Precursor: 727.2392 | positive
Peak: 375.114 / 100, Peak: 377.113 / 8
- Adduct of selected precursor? [2M+Na]+
- Neutral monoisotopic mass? 352.1245
- Formula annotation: C20H20N2O2S
- Instrument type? Bruker timsTOF Pro 2
- Collision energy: 40 eV
- Collision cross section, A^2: 271.1
